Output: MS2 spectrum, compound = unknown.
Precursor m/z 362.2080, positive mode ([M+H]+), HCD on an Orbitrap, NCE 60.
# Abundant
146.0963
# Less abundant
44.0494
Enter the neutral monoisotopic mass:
361.2002
Which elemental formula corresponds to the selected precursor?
C19H28N3O4+
Major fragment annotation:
146.0963 C10H12N+, 44.0494 C2H6N+
Give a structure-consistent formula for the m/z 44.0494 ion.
C2H6N+
Name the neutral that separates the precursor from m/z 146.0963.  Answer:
C9H16N2O4
Composition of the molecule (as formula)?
C19H27N3O4
Calc. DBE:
8
Class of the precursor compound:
Amino acids, peptides, and analogues
Present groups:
amide, lactam, alcohol, benzene ring
Which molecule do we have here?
Semagacestat
Which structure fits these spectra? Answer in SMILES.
CC(NC(=O)C(O)C(C)C)C(=O)NC1C(=O)N(C)CCc2ccccc21
